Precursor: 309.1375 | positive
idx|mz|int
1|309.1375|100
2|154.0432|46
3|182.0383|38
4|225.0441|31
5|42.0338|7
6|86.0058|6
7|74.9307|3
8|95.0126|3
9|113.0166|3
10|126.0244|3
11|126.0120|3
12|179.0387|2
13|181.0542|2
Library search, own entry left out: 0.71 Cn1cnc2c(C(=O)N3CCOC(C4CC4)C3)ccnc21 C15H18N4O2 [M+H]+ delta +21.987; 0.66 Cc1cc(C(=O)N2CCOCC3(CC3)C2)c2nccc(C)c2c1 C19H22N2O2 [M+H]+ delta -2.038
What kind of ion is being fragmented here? [M+H]+
Formulas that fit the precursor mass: C14H20N4O2S (-1.5 ppm), C15H26Cl2O2 (-2.5 ppm), C9H20F4N4OS (+2.7 ppm), C13H24O6S (+2.8 ppm); 15 CHNOPSFCl formulas within 5 ppm
Identify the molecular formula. C14H20N4O2S
The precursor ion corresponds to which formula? C14H21N4O2S+
Structure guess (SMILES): CCCCCCn1c(=O)c2c(nc3n2CCS3)n(C)c1=O
Name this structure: 3-hexyl-1-methyl-6,7-dihydro[1,3]thiazolo[2,3-f]purine-2,4(1H,3H)-dione
Which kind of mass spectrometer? Orbitrap ID-X
Which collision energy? NCE 20/45/60 merged
